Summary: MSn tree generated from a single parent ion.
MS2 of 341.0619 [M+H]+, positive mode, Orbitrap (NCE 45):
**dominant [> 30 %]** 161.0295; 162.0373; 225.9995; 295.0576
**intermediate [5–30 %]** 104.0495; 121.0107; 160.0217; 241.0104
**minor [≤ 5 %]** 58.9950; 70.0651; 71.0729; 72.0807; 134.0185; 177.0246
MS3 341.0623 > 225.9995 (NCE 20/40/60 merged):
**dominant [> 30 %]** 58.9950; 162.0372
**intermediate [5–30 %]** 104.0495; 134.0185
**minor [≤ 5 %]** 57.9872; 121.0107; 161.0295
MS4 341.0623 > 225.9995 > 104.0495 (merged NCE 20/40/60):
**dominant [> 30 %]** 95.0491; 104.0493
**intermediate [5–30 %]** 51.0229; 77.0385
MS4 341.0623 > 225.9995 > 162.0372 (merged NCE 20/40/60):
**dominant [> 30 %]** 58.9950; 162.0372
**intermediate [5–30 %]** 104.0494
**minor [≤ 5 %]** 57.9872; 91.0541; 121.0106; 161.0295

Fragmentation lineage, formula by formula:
C14H17N2O4S2+ -(C5H9NO2)-> C9H8NO2S2+ -(O2S)-> C9H8NS+
{"formula": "C14H16N2O4S2", "smiles": "CC(C)C(NS(=O)(=O)c1cnc(-c2ccccc2)s1)C(=O)O"}
